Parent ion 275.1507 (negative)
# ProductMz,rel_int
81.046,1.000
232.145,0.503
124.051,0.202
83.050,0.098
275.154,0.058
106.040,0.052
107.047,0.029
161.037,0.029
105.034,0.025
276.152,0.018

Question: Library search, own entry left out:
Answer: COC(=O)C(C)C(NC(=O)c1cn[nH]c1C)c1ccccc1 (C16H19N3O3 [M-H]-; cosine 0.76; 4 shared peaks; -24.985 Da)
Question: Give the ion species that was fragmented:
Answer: [M-H]-
Question: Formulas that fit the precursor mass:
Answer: C14H28OS2 (-0.7 ppm), C14H20N4O2 (-2.4 ppm), C13H24O6 (+2.5 ppm), C12H19F3N4 (+6.5 ppm), C13H25ClN2O2 (-9.0 ppm); 11 CHNOPSFCl formulas within 10 ppm
Question: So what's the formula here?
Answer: C14H20N4O2
Question: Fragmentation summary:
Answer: 232.145 C13H18N3O-; 124.051 C5H6N3O-; 106.040 C5H4N3-; 83.050 C5H7O-; 81.046 C4H5N2-
Question: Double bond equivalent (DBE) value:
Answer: 7
Question: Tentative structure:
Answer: NC(=O)c1cc(NC(=O)C2CCCNC2C2CC2)c[nH]1
Question: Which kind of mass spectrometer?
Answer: Bruker timsTOF Pro 2
Question: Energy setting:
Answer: 40 eV
Question: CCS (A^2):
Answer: 168.3
